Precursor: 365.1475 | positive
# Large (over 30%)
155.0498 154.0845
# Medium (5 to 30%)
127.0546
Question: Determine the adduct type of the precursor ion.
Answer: [M+H]+
Question: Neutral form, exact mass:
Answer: 364.1399
Question: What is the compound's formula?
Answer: C19H19F3N2O2
Question: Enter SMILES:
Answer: c1c(C(=O)NCC(=O)N2CCCC(C(F)(F)F)C2)ccc2ccccc12
Question: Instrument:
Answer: Bruker timsTOF Pro 2
Question: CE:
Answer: 40 eV
Question: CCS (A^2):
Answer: 183.6
